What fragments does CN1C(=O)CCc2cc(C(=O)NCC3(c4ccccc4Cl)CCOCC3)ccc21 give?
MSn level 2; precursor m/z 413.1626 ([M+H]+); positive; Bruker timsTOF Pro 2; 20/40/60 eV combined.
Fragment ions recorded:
Large (30-100%) | 188.071 [C11H10NO2+]
Medium (5-30%) | 132.081 [C9H10N+] / 160.076 [C10H10NO+] / 413.163 [C23H26ClN2O3+]
Small (0-5%) | 117.058 [C8H7N+] / 142.066 [C10H8N+]
